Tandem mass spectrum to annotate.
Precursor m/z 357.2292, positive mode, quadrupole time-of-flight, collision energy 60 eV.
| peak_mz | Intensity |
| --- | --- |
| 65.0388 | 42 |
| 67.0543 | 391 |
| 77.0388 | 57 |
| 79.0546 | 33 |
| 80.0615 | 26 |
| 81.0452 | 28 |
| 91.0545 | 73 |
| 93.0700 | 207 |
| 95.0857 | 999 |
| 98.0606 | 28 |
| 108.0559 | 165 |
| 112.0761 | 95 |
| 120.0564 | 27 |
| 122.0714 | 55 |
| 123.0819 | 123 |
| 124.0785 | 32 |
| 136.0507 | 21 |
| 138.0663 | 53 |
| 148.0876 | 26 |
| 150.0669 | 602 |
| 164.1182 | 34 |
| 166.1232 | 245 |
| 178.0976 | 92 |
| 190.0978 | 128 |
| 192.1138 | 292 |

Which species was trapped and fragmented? [M+H]+
What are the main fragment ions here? 192.1138 C10H14N3O+; 190.0978 C10H12N3O+; 166.1232 C10H16NO+; 150.0669 C7H8N3O+; 108.0559 C5H6N3+; 95.0857 C7H11+; 93.0700 C7H9+; 67.0543 C5H7+
Precursor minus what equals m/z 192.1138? C10H15NO
Suggest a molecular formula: C20H28N4O2
Proposed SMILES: O=C(C1=CCCCCC1)N1CCOC(c2ccnc(N3CCCC3)n2)C1
